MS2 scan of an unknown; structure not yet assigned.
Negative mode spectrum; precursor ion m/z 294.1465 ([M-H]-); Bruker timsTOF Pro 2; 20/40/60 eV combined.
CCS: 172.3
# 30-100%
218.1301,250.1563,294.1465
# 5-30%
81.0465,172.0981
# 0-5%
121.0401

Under [M-H]-, neutral M equals 294.1465 + 1.0073 = 295.1538 Da.
19 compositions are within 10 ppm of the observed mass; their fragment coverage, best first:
C14H21N3O4 +1.9 ppm, 100%
C8H22N7O3P +5.4 ppm, 100%
C11H22FN3O5 -1.9 ppm, 99%
C12H26NO5P -3.7 ppm, 99%
Tied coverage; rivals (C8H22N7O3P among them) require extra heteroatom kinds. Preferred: C14H21N3O4, +1.9 ppm, RDBE 6.
Given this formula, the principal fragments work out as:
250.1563 C13H20N3O2-, loss of carbon dioxide (CO2)
218.1301 C12H16N3O-, loss of C2H4O3
172.0981 C8H14NO3-, loss of C6H6N2O
81.0465 C4H5N2-, loss of C10H15NO4
Explained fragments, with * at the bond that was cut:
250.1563 *C1(COC)CCCN(C(=O)Cn2cc(C)cn2)C1
218.1301 *CC1(*)CCCN(C(=O)Cn2cc(C)cn2)C1
172.0981 *N1CCCC(COC)(C(=O)O)C1
81.0465 *n1cc(C)cn1
Pretty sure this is COCC1(C(=O)O)CCCN(C(=O)Cn2cc(C)cn2)C1 - formula checks out as C14H21N3O4.
